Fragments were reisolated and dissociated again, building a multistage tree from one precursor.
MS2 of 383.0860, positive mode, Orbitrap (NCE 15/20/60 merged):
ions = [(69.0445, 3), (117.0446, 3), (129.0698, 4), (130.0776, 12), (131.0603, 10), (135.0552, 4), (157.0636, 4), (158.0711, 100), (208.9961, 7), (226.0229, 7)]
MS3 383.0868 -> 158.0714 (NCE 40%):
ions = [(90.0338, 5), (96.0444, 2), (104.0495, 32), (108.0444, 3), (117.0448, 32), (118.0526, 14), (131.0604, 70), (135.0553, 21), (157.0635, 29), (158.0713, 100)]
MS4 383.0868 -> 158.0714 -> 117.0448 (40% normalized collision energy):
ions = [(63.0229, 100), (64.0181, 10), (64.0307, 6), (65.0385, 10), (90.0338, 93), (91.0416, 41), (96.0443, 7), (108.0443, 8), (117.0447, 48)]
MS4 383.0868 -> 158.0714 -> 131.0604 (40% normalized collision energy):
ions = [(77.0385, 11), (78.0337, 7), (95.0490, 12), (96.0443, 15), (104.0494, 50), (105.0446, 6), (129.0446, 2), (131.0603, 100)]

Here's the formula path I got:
C19H20BrN4+ -(C10H12BrN)-> C9H8N3+ -(C2H3N)-> C7H5N2+
C19H20BrN4+ -(C10H12BrN)-> C9H8N3+ -(CHN)-> C8H7N2+
{"adduct": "[M+H]+", "formula": "C19H19BrN4", "smiles": "c1ccncc1C(NCC1(c2cccc(Br)c2)CC1)c1ncc[nH]1"}
